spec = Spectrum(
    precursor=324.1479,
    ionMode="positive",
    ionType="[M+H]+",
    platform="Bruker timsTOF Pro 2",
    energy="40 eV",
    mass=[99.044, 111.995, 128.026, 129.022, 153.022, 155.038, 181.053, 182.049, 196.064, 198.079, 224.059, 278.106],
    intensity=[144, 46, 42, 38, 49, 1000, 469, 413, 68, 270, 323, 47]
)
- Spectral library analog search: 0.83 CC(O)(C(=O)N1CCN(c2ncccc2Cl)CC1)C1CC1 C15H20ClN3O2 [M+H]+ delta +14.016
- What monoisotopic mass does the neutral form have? 323.1401
- Formula: C16H22ClN3O2
- Top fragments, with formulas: 224.059 C10H11ClN3O+, 198.079 C9H13ClN3+, 196.064 C9H11ClN3+, 182.049 C8H9ClN3+, 181.053 C9H10ClN2+, 155.038 C7H8ClN2+, 153.022 C7H6ClN2+, 99.044 C5H7O2+
- Which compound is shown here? 1-(3-chloropyridin-2-yl)-4-(3-ethoxycyclobutanecarbonyl)piperazine
- Canonical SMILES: CCOC1CC(C(=O)N2CCN(c3ncccc3Cl)CC2)C1
